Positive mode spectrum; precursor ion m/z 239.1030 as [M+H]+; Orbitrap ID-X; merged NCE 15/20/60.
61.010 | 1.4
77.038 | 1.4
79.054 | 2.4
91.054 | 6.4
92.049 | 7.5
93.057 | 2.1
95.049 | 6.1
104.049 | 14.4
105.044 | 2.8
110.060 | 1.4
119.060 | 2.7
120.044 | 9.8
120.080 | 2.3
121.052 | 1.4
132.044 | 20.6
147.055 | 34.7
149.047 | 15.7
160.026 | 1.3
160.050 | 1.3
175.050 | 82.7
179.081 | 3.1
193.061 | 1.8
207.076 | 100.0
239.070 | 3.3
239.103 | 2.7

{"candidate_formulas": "C11H20ClFS (-0.4 ppm), C11H14N2O4 (+1.5 ppm), C9H16F2N2OS (+2.4 ppm), C8H15FN2O5 (-3.3 ppm); 5 CHNOPSFCl formulas within 5 ppm", "formula": "C11H14N2O4", "precursor_ion": "C11H15N2O4+", "neutral_losses": "CH4O (methanol) to 207.076", "class": "Benzenoids > Benzene and substituted derivatives", "groups": "methoxy; carbamate; benzene ring", "name": "Obtucarbamate A", "smiles": "COC(=O)Nc1ccc(C)c(NC(=O)OC)c1"}
